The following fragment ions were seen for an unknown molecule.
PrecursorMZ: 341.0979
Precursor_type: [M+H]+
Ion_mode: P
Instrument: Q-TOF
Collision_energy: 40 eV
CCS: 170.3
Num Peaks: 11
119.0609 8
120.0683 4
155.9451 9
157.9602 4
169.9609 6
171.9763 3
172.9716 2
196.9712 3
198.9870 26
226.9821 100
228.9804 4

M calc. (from [M+H]+): 341.0979 - 1.0073 = 340.0906 Da
The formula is C14H21BrN4O (+2.2 ppm, RDBE 6).
Explained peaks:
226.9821 C8H8BrN2O+, loss of C6H14N2
198.9870 C7H8BrN2+, loss of C7H14N2O
169.9609 C6H5BrN+, loss of C8H17N3O
157.9602 C5H5BrN+, loss of C9H17N3O
155.9451 C5H3BrN+, loss of C9H19N3O
120.0683 C7H8N2+, loss of C7H14BrN2O
119.0609 C7H7N2+, loss of C7H15BrN2O
Which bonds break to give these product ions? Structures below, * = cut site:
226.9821 *C(=O)c1cc(Br)cnc1N(C)C
198.9870 *c1cc(Br)cnc1N(C)C
157.9602 *c1cc(Br)cnc1*
155.9451 *c1cc(Br)cnc1*
What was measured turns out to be CC1CN(C(=O)c2cc(Br)cnc2N(C)C)CC(C)N1, i.e. C14H21BrN4O.
